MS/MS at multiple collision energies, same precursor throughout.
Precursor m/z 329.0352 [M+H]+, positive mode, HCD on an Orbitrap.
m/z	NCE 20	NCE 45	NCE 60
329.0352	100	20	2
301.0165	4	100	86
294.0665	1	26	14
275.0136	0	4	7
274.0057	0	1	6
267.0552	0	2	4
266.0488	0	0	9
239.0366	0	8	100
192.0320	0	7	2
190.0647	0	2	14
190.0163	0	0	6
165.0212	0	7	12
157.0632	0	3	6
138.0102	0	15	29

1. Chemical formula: C16H10Cl2N4
2. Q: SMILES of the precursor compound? Clc1ccc2c(c1)C(c1ccccc1Cl)=NCc1nncn1-2
3. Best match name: 1-Desmethyl Triazolam
